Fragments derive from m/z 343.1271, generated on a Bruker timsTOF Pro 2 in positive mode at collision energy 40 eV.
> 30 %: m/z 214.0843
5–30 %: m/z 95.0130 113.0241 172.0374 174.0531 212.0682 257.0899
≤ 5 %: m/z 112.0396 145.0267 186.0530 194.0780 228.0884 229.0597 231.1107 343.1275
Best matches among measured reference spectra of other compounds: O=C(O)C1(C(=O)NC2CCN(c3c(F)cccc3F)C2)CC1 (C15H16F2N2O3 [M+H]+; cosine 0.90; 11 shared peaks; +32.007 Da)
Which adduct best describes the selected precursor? [M+H]+
Write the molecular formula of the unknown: C16H17F3N2O3
Major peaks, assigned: 214.0843 C11H11F3N+, 174.0531 C8H7F3N+, 172.0374 C8H5F3N+, 113.0241 C5H5O3+, 95.0130 C5H3O2+
Which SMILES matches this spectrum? O=C(O)C1(C(=O)NC2CCN(c3ccc(C(F)(F)F)cc3)C2)CC1
